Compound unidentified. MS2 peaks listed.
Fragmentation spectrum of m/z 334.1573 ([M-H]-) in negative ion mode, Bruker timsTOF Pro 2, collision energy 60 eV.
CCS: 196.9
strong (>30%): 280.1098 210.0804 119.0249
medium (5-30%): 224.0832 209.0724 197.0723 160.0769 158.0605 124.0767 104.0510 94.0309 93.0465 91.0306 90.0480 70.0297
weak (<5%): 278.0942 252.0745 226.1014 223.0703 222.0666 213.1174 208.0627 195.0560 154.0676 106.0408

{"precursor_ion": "C20H20N3O2-", "fragments": "280.1098 C16H14N3O2-; 210.0804 C13H10N2O-; 119.0249 C6H3N2O-", "formula": "C20H21N3O2", "rdbe": "12", "smiles": "n1ccc(NC(=O)c2ccc(CNC(=O)C3CC=CCC3)cc2)cc1"}
